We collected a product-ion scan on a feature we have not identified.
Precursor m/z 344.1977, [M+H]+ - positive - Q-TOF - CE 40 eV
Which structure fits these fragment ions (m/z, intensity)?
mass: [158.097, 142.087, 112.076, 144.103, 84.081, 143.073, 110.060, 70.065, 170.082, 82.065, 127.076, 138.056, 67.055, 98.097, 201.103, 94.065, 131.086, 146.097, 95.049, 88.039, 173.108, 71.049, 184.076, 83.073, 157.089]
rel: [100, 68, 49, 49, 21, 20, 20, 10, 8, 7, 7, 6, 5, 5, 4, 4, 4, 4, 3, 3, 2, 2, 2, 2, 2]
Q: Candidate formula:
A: C19H25N3O3
Q: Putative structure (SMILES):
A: COC(=O)C1CCN(C(=O)NCCc2c[nH]c3c(C)cccc23)CC1
